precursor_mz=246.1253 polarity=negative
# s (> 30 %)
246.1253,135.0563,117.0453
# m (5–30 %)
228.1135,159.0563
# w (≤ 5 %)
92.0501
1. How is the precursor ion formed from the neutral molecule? [M-H]-
2. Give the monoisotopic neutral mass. 247.1321
3. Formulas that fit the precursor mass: C13H17N3O2 (+2.0 ppm), C10H18FN3O3 (-2.6 ppm), C11H22NO3P (-4.7 ppm), C12H22ClNO2 (-5.4 ppm); 6 CHNOPSFCl formulas within 10 ppm
4. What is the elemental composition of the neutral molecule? C13H17N3O2
5. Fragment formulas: 228.1135 C13H14N3O-; 159.0563 C9H7N2O-; 135.0563 C7H7N2O-; 117.0453 C7H5N2-; 92.0501 C6H6N-
6. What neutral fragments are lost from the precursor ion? H2O (water) to 228.1135
7. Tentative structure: NC(=O)c1ccccc1NC(=O)CC1(N)CCC1
8. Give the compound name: 2-[2-(1-aminocyclobutyl)acetamido]benzamide
9. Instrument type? Bruker timsTOF Pro 2
10. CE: stepped 20/40/60 eV
11. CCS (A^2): 159.9
